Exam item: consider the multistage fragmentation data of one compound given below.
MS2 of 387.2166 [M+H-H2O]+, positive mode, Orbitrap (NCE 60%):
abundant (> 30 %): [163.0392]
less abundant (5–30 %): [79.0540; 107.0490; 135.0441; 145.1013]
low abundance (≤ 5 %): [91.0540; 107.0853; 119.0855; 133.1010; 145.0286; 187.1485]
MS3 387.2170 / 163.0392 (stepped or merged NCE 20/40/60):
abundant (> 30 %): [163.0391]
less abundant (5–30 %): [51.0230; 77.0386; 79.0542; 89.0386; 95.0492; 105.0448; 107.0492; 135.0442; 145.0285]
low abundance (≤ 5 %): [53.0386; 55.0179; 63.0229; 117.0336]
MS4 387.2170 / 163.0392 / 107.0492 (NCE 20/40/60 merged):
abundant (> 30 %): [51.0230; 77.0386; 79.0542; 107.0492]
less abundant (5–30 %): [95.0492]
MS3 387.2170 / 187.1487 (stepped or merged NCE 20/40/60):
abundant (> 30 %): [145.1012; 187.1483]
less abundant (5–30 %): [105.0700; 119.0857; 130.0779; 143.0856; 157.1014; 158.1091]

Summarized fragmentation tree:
C23H31O5+, minus C14H24O2 gives C9H7O3+, minus C2O2 gives C7H7O+
C23H31O5+, minus C9H12O5 gives C14H19+
1. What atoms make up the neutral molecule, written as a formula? C23H32O6
2. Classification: Fatty acid esters
3. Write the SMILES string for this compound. CC=CC=CC=CC(=O)OC1C=C(CO)C(O)(C(=O)O)C2(C)CCCC(C)(C)C12
4. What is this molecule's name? Ustusoic acid A
